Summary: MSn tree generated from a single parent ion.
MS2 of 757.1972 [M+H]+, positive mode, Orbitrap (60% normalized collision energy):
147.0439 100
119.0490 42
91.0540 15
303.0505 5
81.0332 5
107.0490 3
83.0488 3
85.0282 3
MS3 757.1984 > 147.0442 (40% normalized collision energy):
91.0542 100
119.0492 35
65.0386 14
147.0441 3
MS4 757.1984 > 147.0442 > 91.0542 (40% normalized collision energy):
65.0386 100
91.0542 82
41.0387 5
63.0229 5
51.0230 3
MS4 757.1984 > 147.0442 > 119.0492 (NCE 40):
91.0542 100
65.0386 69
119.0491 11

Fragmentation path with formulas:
C36H37O18+ -(C27H30O16)-> C9H7O2+ -(C2O2)-> C7H7+
C36H37O18+ -(C27H30O16)-> C9H7O2+ -(CO)-> C8H7O+
formula	C36H36O18
class	Flavonoids / Flavonoid glycosides
smiles	CC1OC(OCC2OC(Oc3c(-c4ccc(O)c(O)c4)oc4cc(O)cc(O)c4c3=O)C(O)C(O)C2OC(=O)C=Cc2ccc(O)cc2)C(O)C(O)C1O
name	Variabiloside E
main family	Rubiaceae
